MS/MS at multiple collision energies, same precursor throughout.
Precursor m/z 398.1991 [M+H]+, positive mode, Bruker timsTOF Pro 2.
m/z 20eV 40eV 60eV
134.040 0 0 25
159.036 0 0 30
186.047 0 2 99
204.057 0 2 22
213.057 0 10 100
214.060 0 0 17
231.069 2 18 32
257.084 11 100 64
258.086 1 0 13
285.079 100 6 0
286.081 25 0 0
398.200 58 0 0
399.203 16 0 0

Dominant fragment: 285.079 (C14H10FN4O2+) at low energy, 213.057 (C11H6FN4+) at high energy.
Q: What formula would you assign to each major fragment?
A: 285.079 C14H10FN4O2+, 257.084 C13H10FN4O+, 231.069 C11H8FN4O+, 213.057 C11H6FN4+
Q: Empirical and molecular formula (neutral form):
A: C21H24FN5O2
Q: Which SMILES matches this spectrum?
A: CC(C(=O)NC1CCCCCC1)n1cnc2c(cnn2-c2ccc(F)cc2)c1=O
Q: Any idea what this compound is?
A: N-cycloheptyl-2-[1-(4-fluorophenyl)-4-oxo-1H,4H,5H-pyrazolo[3,4-d]pyrimidin-5-yl]propanamide
